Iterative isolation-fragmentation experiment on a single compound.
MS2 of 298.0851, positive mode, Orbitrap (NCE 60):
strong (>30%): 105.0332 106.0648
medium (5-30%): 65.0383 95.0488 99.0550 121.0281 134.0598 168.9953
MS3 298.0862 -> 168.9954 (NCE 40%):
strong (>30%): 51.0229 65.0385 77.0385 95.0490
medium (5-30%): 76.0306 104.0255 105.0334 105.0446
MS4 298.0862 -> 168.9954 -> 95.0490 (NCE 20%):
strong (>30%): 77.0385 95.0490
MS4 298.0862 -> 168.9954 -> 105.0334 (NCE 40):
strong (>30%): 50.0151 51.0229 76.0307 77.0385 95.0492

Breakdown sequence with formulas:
C12H16N3O4S+ -(C5H11N3O)-> C7H5O3S+ -(O2S)-> C7H5O+
1. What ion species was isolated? [M+H]+
2. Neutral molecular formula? C12H15N3O4S
3. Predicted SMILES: CNC(=O)c1cccc(S(=O)(=O)N2CCNC(=O)C2)c1
